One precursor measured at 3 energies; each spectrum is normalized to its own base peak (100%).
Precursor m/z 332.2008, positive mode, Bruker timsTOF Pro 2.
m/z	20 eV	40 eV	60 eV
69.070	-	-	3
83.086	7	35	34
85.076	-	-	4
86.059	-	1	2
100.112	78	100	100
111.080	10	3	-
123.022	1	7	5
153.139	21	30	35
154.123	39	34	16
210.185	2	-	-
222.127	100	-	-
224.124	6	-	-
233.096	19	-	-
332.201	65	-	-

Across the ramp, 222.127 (C8H20N3O2S+) is the base peak at the low end and 100.112 (C6H14N+) at the high end.
Question: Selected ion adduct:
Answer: [M+H]+
Question: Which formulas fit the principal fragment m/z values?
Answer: 233.096 C9H17N2O3S+, 222.127 C8H20N3O2S+, 154.123 C9H16NO+, 153.139 C9H17N2+, 100.112 C6H14N+, 83.086 C6H11+
Question: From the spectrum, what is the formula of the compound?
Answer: C15H29N3O3S
Question: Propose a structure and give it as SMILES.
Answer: CC1CCCN(S(=O)(=O)NCCNC(=O)CC2CCCC2)C1
